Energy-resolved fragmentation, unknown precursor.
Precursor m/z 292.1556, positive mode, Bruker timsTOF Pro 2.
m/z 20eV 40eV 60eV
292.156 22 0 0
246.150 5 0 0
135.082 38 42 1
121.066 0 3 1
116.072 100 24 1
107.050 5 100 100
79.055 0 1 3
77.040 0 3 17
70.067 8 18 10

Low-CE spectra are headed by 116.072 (C5H10NO2+); high-CE spectra are headed by 107.050 (C7H7O+).
Q: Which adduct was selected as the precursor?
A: [M+H]+
Q: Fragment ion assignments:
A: 135.082 C9H11O+; 116.072 C5H10NO2+; 107.050 C7H7O+; 77.040 C6H5+; 70.067 C4H8N+
Q: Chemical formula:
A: C16H21NO4
Q: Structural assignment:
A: CCOc1ccc(CCC(=O)N2CCCC2C(=O)O)cc1
